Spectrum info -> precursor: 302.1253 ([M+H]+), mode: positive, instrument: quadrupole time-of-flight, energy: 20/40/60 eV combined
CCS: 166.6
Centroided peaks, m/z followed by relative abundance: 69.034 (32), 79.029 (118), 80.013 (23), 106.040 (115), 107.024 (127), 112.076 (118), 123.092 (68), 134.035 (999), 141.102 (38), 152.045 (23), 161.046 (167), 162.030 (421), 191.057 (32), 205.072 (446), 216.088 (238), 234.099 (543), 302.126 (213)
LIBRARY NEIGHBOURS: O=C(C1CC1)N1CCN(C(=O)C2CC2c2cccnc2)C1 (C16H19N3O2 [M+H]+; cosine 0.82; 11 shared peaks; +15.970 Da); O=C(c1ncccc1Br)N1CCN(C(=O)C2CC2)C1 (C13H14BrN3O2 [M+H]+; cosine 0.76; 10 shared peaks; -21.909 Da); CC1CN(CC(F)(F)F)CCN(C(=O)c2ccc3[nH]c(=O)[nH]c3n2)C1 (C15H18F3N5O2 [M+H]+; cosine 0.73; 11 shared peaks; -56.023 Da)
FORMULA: C14H15N5O3
PRECURSOR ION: C14H16N5O3+
FRAGMENTS: 234.099 C10H12N5O2+; 205.072 C9H9N4O2+; 134.035 C6H4N3O+
NAME: 5-(3-cyclopropanecarbonylimidazolidine-1-carbonyl)-1H,2H,3H-imidazo[4,5-b]pyridin-2-one
SMILES: O=C(c1ccc2[nH]c(=O)[nH]c2n1)N1CCN(C(=O)C2CC2)C1
